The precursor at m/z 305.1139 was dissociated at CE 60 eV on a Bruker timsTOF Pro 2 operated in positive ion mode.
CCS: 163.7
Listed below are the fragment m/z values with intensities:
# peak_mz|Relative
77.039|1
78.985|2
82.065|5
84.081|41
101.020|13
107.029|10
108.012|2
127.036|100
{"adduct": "[M+H]+", "formula": "C13H18F2N2O2S", "smiles": "CS(=O)(=O)N1CCC(NCc2cc(F)ccc2F)CC1"}
